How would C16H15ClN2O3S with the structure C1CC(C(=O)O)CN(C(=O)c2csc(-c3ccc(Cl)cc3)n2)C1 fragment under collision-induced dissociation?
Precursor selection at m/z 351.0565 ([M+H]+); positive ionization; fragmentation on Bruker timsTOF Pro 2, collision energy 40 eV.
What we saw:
221.9781=100 <C10H5ClNOS+>|193.9830=21 <C9H5ClNS+>|150.0111=6|
239.9886=6
